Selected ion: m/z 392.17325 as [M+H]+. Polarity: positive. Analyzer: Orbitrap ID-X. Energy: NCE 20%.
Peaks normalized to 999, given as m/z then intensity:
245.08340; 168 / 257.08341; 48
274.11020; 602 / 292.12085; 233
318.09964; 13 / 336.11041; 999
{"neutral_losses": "C4H8 (butene) to 336.11041, C5H8O2 (a Boc group, as isobutene + CO2) to 292.12085", "formula": "C20H26ClN3O3", "smiles": "CC(C)(C)OC(=O)N1CCC(C(C)(O)c2ccc3cnc(Cl)cc3n2)CC1"}
